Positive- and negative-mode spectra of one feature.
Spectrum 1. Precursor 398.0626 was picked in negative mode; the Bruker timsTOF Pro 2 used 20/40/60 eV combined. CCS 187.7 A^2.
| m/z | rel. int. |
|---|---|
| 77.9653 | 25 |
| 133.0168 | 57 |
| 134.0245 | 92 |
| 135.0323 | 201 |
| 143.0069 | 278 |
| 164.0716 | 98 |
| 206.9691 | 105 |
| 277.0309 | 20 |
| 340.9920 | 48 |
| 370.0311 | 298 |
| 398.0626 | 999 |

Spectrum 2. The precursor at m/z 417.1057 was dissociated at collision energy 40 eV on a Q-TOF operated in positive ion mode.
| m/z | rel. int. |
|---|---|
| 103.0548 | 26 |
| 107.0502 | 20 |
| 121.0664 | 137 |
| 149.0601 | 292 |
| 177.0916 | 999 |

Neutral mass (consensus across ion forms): 399.0699 from 398.0626 as [M-H]-, 399.0719 from 417.1057 as [M+NH4]+
- So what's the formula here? C18H19ClFNO4S
- Write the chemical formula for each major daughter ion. from the [M-H]- precursor, 370.0311 C16H14ClFNO4S-; 206.9691 C7H5ClFO2S-; 164.0716 C9H10NO2-; 143.0069 C7H5ClF-
- Canonical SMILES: CCOc1ccc2c(c1)C(NS(=O)(=O)Cc1ccc(Cl)c(F)c1)CCO2
